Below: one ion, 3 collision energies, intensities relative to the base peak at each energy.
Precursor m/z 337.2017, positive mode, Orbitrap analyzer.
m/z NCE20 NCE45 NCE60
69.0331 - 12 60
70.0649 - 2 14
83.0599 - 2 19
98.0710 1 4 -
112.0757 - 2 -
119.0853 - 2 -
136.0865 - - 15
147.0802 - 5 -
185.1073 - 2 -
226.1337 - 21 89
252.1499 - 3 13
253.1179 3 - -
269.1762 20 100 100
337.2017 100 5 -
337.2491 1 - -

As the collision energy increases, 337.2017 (C20H25N4O+) gives way to 269.1762 (C16H21N4+) as the dominant ion.
adduct: [M+H]+
fragments: 269.1762 C16H21N4+, 252.1499 C16H18N3+, 226.1337 C14H16N3+, 136.0865 C7H10N3+, 83.0599 C4H7N2+, 70.0649 C4H8N+, 69.0331 C4H5O+
formula: C20H24N4O
smiles: Cc1ccc(-c2ccc(N3CCN(C(=O)C4CC4)CC3)nn2)c(C)c1
